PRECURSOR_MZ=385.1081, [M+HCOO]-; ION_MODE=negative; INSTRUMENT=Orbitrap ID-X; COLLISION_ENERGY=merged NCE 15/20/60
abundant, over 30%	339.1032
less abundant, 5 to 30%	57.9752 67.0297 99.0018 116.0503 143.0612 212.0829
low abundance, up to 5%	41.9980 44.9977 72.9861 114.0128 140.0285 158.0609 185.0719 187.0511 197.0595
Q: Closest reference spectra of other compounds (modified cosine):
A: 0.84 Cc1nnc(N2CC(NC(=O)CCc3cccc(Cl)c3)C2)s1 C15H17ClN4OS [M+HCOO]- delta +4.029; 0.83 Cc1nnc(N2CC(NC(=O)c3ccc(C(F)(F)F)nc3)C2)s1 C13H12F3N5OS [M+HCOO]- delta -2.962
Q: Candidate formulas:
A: C15H17F5O3 (+0.3 ppm), C16H16N6OS (-2.2 ppm), C10H21ClN6O3S (+4.3 ppm); 43 CHNOPSFCl formulas within 5 ppm
Q: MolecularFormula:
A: C16H16N6OS
Q: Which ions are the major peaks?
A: 339.1032 C16H15N6OS-, 212.0829 C12H10N3O-, 143.0612 C9H7N2-, 116.0503 C8H6N-, 67.0297 C3H3N2-
Q: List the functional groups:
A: amide, benzene ring, pyrazole
Q: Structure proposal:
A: Cc1nnc(N2CC(NC(=O)c3cccc(-n4cccn4)c3)C2)s1
